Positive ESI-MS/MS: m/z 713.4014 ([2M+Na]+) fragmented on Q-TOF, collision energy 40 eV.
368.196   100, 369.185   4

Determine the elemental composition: C19H27N3O3
